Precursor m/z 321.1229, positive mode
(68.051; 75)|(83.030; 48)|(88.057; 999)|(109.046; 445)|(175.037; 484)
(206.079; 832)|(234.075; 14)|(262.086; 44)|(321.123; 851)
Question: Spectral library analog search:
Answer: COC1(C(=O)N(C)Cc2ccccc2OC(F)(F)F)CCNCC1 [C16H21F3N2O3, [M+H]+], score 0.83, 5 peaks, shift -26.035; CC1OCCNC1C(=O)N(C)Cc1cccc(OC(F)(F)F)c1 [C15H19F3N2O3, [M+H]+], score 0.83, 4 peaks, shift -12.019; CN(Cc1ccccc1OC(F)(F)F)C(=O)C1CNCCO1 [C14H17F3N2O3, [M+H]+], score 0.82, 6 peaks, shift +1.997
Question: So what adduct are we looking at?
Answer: [M+H]+
Question: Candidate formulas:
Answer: C14H16F4N2O2 (+2.6 ppm), C12H22ClN4O2P (-4.0 ppm), C16H17FN2O4 (-5.0 ppm), C11H21ClN6OS (-9.3 ppm); 59 CHNOPSFCl formulas within 10 ppm
Question: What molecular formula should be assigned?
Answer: C14H16F4N2O2
Question: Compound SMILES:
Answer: c1(OC(F)(F)F)ccccc1CN(C)C(=O)C1CC(F)CN1
Question: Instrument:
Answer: Bruker timsTOF Pro 2
Question: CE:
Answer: 20/40/60 eV combined
Question: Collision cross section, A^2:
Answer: 163.4
